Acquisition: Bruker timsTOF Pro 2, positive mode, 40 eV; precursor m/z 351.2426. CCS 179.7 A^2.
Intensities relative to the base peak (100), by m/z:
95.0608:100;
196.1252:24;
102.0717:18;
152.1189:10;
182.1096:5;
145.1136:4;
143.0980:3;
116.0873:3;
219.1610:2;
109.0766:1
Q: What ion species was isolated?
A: [M+H]+
Q: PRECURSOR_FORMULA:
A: C16H28FN8+
Q: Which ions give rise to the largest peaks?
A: 196.1252 C10H15FN3+, 182.1096 C9H13FN3+, 152.1189 C8H14N3+, 102.0717 C5H9FN+, 95.0608 C5H7N2+
Q: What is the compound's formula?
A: C16H27FN8
Q: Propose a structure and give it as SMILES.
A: CCCn1nnnc1CN(C)CC1CC(F)CN1Cc1ccnn1C
